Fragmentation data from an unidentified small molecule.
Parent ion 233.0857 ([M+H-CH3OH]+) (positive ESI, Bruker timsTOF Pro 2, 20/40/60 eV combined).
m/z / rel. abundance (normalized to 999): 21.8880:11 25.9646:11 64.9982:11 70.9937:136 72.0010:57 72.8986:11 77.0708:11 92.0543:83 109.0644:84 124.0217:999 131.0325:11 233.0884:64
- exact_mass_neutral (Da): 264.1045
- Formula, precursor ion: C11H13N4S+
- Fragment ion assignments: 124.0217 C6H6NS+, 109.0644 C5H7N3+
- Assignment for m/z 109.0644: C5H7N3+
- what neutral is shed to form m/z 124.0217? C5H7N3
- Give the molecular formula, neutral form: C12H16N4OS
- In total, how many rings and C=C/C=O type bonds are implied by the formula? 7
- What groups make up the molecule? methoxy; thiazole
- Resolved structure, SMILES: C(c1csc(C(C)OC)n1)n1cc(C2CC2)nn1
- Which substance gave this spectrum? 4-cyclopropyl-1-{[2-(1-methoxyethyl)-1,3-thiazol-4-yl]methyl}-1H-1,2,3-triazole
